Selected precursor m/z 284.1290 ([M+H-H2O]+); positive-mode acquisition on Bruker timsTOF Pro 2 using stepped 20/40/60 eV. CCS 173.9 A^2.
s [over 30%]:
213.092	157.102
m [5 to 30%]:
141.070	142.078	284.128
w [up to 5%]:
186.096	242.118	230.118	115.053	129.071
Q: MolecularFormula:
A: C17H19NO4
Q: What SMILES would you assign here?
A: c1(-c2ccc(C(=O)NCCC(=O)O)o2)cccc(C(C)C)c1
Q: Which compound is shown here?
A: 3-({5-[3-(propan-2-yl)phenyl]furan-2-yl}formamido)propanoic acid
